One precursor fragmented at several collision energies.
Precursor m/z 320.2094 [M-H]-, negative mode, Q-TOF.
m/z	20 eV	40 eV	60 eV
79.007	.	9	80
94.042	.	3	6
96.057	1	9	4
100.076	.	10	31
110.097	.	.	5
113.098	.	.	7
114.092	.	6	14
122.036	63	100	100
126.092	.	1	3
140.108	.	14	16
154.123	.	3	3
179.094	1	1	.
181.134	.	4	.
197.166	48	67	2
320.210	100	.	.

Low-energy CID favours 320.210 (C16H26N5O2-), whereas high-energy CID favours 122.036 (C5H4N3O-).
fragments: 197.166 C11H21N2O-, 140.108 C8H14NO-, 122.036 C5H4N3O-, 114.092 C6H12NO-, 100.076 C5H10NO-
formula: C16H27N5O2
smiles: CC1CN(C(=O)C(C)(C)C)CC(C)N1C(=O)Cc1cnnn1C
name: 1-{3,5-dimethyl-4-[2-(1-methyl-1H-1,2,3-triazol-5-yl)acetyl]piperazin-1-yl}-2,2-dimethylpropan-1-one
